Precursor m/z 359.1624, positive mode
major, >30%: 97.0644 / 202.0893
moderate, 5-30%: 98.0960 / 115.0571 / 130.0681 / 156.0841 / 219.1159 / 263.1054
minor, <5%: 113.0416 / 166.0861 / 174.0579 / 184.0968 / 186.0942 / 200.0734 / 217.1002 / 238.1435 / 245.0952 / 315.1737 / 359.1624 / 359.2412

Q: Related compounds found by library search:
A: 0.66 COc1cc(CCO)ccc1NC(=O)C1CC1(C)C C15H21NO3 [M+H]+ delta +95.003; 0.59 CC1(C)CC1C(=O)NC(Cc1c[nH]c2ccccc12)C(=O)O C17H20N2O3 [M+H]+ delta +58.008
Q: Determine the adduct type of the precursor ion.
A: [M+H]+
Q: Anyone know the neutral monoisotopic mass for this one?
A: 358.1562
Q: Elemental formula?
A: C16H26N2O5S
Q: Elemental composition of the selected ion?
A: C16H27N2O5S+
Q: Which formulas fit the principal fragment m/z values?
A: 263.1054 C10H19N2O4S+, 219.1159 C9H19N2O2S+, 202.0893 C9H16NO2S+, 130.0681 C6H12NS+, 97.0644 C6H9O+
Q: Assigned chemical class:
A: Carboxylic acids and derivatives / Amino acids, peptides, and analogues
Q: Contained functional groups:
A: carboxylic acid, amide, primary amine, thioether
Q: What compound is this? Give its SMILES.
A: CC1(C)CC1C(=O)NC(=CCCCCSCC(N)C(=O)O)C(=O)O
Q: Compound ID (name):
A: Cilastatin
Q: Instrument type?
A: Orbitrap ID-X
Q: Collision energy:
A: NCE 20
